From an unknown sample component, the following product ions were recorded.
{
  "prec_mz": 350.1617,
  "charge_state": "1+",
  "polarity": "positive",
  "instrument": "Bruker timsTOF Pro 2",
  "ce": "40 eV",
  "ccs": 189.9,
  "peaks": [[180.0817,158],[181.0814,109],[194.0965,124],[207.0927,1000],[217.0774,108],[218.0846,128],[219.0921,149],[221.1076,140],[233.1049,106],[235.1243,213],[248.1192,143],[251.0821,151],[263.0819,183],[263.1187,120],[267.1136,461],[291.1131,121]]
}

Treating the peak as [M+H]+ leaves a neutral of 350.1617 - 1.0073 = 349.1544 Da.
Mass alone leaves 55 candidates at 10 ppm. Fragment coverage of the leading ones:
C10H21FN9O2P +1.3 ppm, 96%
C19H19N5O2 +1.6 ppm, 97%
C11H23N7O4S +3.4 ppm, 97%
Equal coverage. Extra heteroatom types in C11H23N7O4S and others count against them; C19H19N5O2 stands (+1.6 ppm, RDBE 13).
Given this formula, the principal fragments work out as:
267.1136 C16H15N2O2+, loss of C3H5N3
251.0821 C15H11N2O2+, loss of C4H9N3
235.1243 C16H15N2+, loss of C3H5N3O2
221.1076 C15H13N2+, loss of C4H7N3O2
219.0921 C15H11N2+, loss of C4H9N3O2
207.0927 C14H11N2+, loss of C5H9N3O2
180.0817 C13H10N+, loss of C6H10N4O2
Bond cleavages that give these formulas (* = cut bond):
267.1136 *C=C1CN(CC)Cc2c1nc1ccccc1c2C(=O)O
251.0821 *C=C1CN(C*)Cc2c1nc1ccccc1c2C(=O)O
221.1076 *C=C1CN(CC)Cc2c1nc1ccccc1c2*
219.0921 *C=C1CN(CC)Cc2c1nc1ccccc1c2*
All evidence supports C19H19N5O2 with the connectivity CCN1CC(=Cc2cnnn2C)c2nc3ccccc3c(C(=O)O)c2C1.
